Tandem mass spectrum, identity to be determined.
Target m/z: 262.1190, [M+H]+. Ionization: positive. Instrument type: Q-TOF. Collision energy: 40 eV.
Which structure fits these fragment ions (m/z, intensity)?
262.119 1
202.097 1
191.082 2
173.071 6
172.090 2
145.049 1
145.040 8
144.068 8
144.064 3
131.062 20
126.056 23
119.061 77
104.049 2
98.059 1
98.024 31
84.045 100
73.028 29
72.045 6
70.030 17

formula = C13H15N3O3
smiles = C(=O)(O)CCNC(=O)CCn1cnc2ccccc21
